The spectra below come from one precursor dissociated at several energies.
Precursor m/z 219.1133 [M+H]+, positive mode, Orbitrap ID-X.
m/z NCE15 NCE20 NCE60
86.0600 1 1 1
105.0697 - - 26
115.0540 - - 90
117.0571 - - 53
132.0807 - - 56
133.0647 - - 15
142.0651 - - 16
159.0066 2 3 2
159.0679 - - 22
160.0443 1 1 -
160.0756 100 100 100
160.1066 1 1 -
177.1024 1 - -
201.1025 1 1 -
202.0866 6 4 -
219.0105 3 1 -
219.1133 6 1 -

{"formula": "C12H14N2O2", "class": "Hydroxyindoles", "smiles": "CC(=O)NCCc1c[nH]c2ccc(O)cc12", "name": "N-Acetyl-5-hydroxytryptamine", "reported_from": "Homo sapiens"}
